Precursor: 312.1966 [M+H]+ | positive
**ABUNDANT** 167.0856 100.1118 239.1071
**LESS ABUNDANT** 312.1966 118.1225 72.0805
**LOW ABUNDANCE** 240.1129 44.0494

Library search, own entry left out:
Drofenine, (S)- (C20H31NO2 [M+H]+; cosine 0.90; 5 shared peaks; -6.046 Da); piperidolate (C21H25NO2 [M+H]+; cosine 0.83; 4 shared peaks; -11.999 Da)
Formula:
C20H25NO2
Major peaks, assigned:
239.1071 C16H15O2+, 167.0856 C13H11+, 100.1118 C6H14N+
What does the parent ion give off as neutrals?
C4H11N (diethylamine) to 239.1071
Compound:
adiphenine
Propose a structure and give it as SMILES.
CCN(CC)CCOC(=O)C(c1ccccc1)c1ccccc1
Instrument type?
Orbitrap ID-X
Energy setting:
NCE 30
